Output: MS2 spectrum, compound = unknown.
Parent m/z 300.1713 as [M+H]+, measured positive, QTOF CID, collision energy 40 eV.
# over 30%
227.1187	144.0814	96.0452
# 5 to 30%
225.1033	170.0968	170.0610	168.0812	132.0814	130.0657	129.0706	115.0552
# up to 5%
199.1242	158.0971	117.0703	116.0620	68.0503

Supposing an [M+H]+ ion, M works out to 300.1713 - 1.0073 = 299.1640 Da.
Within 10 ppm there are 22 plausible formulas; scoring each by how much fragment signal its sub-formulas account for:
C8H23FN7O2P +1.8 ppm, 69%
C17H21N3O2 +2.2 ppm, 100%
C10H18FN9O +7.3 ppm, 100%
C14H25N3O2S -9.1 ppm, 44%
C12H19F2N7 -9.9 ppm, 44%
Tied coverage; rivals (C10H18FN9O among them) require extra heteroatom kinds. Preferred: C17H21N3O2, +2.2 ppm, RDBE 9.
Explaining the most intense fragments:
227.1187 C14H15N2O+, loss of C3H7NO
225.1033 C14H13N2O+, loss of C3H9NO
170.0610 C11H8NO+, loss of C6H14N2O
144.0814 C10H10N+, loss of C7H12N2O2
132.0814 C9H10N+, loss of C8H12N2O2
130.0657 C9H8N+, loss of C8H14N2O2
96.0452 C5H6NO+, loss of C12H16N2O
These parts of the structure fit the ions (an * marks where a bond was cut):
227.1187 *C1Cc2ccccc2CN1Cc1cc(C)no1
225.1033 *C1Cc2ccccc2CN1Cc1cc(C)no1
170.0610 *CN1Cc2ccccc2CC1C(*)=O
144.0814 *CN1Cc2ccccc2CC1*
This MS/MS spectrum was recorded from C1c2ccccc2CN(Cc2cc(C)no2)C1C(=O)NCC, which has the formula C17H21N3O2.
